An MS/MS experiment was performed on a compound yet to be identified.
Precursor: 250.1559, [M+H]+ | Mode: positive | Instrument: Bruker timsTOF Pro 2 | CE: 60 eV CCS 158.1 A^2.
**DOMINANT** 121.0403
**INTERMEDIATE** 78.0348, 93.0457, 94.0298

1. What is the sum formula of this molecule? C13H19N3O2
2. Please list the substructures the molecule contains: methoxy, urea, pyridine, piperidine
3. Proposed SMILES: COCC1CCCN(C(=O)Nc2cccnc2)C1
4. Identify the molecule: 3-(methoxymethyl)-N-(pyridin-3-yl)piperidine-1-carboxamide
